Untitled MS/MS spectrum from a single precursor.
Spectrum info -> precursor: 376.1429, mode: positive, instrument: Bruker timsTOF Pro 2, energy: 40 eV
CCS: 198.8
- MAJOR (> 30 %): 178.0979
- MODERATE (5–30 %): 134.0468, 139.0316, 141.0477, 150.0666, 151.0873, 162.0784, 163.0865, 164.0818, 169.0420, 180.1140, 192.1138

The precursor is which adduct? [M+H]+. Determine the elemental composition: C19H22ClN3O3. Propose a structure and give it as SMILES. CCn1cnc2c(c1=O)CCN(C(=O)COc1cc(C)c(Cl)c(C)c1)C2.
